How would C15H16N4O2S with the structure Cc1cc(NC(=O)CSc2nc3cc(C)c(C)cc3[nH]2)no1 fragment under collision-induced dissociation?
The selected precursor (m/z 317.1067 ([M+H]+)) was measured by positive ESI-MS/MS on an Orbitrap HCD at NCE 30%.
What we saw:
5–30 %: m/z 99.055 [C4H7N2O+],139.050 [C6H7N2O2+],177.048 [C9H9N2S+],191.064 [C10H11N2S+]
> 30 %: m/z 219.059 [C11H11N2OS+]
